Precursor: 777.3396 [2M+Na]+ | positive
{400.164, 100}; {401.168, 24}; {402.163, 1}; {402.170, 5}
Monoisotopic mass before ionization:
377.1739
Based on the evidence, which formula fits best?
C22H23N3O3
Fragment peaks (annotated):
400.164 C22H23N3NaO3+
Instrument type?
Bruker timsTOF Pro 2
Which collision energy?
40 eV
Collision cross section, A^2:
289.4
